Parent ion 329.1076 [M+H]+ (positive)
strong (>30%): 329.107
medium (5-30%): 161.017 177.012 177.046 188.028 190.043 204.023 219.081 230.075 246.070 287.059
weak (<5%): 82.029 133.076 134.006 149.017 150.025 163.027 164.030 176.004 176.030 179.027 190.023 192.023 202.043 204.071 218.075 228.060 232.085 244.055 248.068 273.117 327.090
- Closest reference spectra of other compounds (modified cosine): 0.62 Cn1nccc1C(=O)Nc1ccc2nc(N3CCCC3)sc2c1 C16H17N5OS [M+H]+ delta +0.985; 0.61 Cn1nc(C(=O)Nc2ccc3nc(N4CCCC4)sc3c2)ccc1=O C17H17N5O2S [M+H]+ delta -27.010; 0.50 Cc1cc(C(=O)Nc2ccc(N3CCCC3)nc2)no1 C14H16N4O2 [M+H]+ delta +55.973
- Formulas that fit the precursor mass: C9H16N10S2 (+0.7 ppm), C16H16N4O2S (+2.8 ppm), C11H14F2N8S (-8.2 ppm), C12H20Cl2F2N4 (-9.1 ppm); 72 CHNOPSFCl formulas within 10 ppm
- Formula: C16H16N4O2S
- Fragmentation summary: 246.070 C12H12N3OS+; 230.075 C12H12N3S+; 204.023 C9H6N3OS+; 188.028 C9H6N3S+; 161.017 C8H5N2S+
- Report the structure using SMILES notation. Cc1cc(C(=O)Nc2ccc3nc(N4CCCC4)sc3c2)on1
- Instrument: Bruker timsTOF Pro 2
- Collision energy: 20/40/60 eV combined
- CCS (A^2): 183.4
